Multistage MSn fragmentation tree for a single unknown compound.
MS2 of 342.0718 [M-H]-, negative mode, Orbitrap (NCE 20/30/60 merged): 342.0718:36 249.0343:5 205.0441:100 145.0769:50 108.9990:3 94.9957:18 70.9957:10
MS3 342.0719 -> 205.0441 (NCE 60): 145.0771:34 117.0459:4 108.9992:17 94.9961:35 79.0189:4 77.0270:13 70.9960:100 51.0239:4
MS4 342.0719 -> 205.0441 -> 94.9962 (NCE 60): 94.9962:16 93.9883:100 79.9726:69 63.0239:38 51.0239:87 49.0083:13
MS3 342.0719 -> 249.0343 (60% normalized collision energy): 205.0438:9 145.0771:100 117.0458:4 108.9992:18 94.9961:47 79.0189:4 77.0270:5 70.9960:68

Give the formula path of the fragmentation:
C17H13FN3O2S- -(C7H4FNO)-> C10H9N2OS-
Q: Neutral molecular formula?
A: C17H14FN3O2S
Q: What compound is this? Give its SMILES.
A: Cc1c(C(=O)Nc2ccc(F)cc2)sc2nc3n(c(=O)c12)CCC3
